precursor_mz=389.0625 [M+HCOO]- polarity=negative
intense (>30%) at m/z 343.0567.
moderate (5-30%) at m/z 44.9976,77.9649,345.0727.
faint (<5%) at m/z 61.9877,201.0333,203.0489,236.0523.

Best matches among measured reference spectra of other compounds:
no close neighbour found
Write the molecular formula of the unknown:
C14H14F2N2O4S
Write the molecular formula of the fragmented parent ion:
C15H15F2N2O6S-
Which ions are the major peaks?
343.0567 C14H13F2N2O4S-, 77.9649 NO2S-, 44.9976 CHO2-
Name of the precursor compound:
3,5-DIFLUOROBENZYL 2-ETHYL-5-METHYL-2H-1,2,6-THIADIAZINE-4-CARBOXYLATE 1,1-DIOXIDE
Structure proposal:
CCN1C=C(C(=O)OCc2cc(F)cc(F)c2)C(C)=NS1(=O)=O
Which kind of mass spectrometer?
Orbitrap ID-X
Collision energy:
NCE 20%
